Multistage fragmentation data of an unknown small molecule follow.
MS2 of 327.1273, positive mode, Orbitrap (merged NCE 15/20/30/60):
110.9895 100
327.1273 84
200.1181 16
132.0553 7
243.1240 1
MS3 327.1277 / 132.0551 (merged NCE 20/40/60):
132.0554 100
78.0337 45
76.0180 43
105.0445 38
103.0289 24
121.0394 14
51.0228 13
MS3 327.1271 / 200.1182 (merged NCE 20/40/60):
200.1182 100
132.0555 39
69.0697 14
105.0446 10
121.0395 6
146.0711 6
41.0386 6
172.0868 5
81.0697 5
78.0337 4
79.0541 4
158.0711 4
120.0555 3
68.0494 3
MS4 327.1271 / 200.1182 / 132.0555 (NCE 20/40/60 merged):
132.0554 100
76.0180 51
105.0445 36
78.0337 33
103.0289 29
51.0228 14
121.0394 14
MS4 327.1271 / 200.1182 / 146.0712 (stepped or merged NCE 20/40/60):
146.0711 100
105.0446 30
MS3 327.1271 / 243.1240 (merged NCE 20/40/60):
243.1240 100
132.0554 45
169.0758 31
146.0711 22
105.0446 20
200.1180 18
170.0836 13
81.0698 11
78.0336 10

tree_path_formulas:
C17H19N4OS+, minus C10H13NOS gives C7H6N3+
C17H19N4OS+, minus C5H5NOS gives C12H14N3+, minus C5H8 gives C7H6N3+
C17H19N4OS+, minus C5H5NOS gives C12H14N3+, minus C4H6 gives C8H8N3+
C17H19N4OS+, minus C4H4S gives C13H15N4O+
adduct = [M+H]+
formula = C17H18N4OS
smiles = N#Cc1cccnc1N1CCC(CNC(=O)c2cccs2)CC1
